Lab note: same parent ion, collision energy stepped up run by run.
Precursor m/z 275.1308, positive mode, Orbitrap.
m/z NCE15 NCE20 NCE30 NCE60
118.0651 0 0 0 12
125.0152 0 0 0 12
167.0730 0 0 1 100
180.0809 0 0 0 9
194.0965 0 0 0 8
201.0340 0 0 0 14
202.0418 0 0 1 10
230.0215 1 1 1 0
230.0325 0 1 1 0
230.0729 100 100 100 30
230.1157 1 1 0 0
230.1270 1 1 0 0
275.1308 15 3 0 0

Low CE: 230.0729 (C14H13ClN+) most intense. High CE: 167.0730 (C12H9N+) most intense.
1. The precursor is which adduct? [M+H]+
2. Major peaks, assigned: 230.0729 C14H13ClN+, 201.0340 C12H8ClN+, 167.0730 C12H9N+, 125.0152 C7H6Cl+, 118.0651 C8H8N+
3. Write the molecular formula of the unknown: C16H19ClN2
4. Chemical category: Organoheterocyclic compounds > Pyridines and derivatives > Pheniramines
5. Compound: Dexchlorpheniramine
6. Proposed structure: CN(C)CCC(c1ccc(Cl)cc1)c1ccccn1
